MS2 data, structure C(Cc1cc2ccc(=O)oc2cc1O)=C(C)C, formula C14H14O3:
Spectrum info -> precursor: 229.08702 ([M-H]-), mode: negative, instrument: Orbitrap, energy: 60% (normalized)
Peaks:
| mz | I |
| :-: | :-: |
| 130.04210 | 74 |
| 132.02165 | 8 |
| 145.02922 | 58 |
| 146.03714 | 57 |
| 173.02415 | 100 |
| 174.03194 | 76 |
| 198.03207 | 8 |
| 211.03833 | 6 |
| 213.05554 | 31 |
